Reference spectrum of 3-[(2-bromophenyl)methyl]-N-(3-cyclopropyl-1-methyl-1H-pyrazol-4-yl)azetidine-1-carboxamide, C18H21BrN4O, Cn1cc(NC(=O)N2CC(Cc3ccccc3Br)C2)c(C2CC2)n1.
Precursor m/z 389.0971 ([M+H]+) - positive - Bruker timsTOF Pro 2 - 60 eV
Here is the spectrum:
(69.045 : 115) = C3H5N2+; (90.047 : 89) = C7H6+; (95.061 : 125) = C5H7N2+; (109.076 : 167) = C6H9N2+; (115.055 : 72) = C9H7+; (119.061 : 122) = C7H7N2+; (120.054 : 91) = C6H6N3+; (124.051 : 76) = C5H6N3O+; (129.070 : 127) = C10H9+; (130.078 : 68) = C10H10+; (136.051 : 999) = C6H6N3O+; (137.071 : 114); (149.059 : 220) = C7H7N3O+; (164.082 : 393) = C8H10N3O+; (168.966 : 394) = C7H6Br+
